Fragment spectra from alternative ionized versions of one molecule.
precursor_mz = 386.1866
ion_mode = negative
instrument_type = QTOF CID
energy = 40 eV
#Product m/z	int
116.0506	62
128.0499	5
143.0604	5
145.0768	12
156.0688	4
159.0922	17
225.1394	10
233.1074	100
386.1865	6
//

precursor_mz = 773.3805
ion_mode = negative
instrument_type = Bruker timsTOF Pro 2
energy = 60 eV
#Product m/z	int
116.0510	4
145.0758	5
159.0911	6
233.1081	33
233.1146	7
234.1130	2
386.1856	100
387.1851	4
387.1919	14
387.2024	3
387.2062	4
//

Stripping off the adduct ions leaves 387.1939 from 386.1866 as [M-H]-, 387.1939 from 773.3805 as [2M-H]-.
{"formula": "C24H25N3O2", "fragments": "from the [M-H]- precursor, 233.1074 C16H13N2-; 159.0922 C10H11N2-; 145.0768 C9H9N2-; 128.0499 C9H6N-; 116.0506 C8H6N-", "smiles": "Cc1ccc(-c2nn(-c3ccccc3)cc2CNC2CC3(C2)CC3C(=O)O)cc1"}
